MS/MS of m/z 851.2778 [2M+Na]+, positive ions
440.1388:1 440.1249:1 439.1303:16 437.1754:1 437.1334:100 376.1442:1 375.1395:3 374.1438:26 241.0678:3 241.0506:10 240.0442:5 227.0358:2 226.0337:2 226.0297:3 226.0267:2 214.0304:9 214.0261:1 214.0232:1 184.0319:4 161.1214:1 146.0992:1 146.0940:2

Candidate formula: C22H26N2O2S2
Give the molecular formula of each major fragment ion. 214.0304 C10H9NNaOS+
Determine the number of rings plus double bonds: 11
Proposed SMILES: c12ccccc1sc(C(=O)NCCN(CC)c1ccccc1C)c2CS(C)=O
Instrument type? Bruker timsTOF Pro 2
Collision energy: stepped 20/40/60 eV
CCS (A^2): 286.2
